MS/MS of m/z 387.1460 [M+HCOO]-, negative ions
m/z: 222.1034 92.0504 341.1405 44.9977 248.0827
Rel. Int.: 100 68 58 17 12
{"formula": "C21H18N4O", "fragments": "341.1405 C21H17N4O-, 222.1034 C14H12N3-, 92.0504 C6H6N-", "smiles": "Cc1ccn2cc(-c3cccc(NC(=O)Nc4ccccc4)c3)nc2c1", "instrument": "Orbitrap ID-X, MSn scans merged into one pseudo-MS2", "collision_energy": "NCE 15/20/40/60 merged"}
